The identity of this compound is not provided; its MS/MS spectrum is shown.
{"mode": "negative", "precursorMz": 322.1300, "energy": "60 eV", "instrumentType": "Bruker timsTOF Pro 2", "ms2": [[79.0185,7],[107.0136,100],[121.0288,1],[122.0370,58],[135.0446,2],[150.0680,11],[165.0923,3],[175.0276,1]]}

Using [M-H]-, the arithmetic 322.1300 + 1.0073 gives 323.1373 Da for M.
Taking C16H21NO6 from the 34 candidates at 10 ppm (+1.2 ppm error, RDBE 7).
Interpreting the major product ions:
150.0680 C9H10O2-, loss of C7H10NO4
122.0370 C7H6O2-, loss of C9H14NO4
79.0185 C5H3O-, loss of C11H17NO5
For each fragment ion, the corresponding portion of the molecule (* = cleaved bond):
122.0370 *Oc1ccc(*)cc1OC
Annotation: N1(C(=O)c2ccc(OC(C)C)c(OC)c2)CCOCC1C(=O)O, C16H21NO6
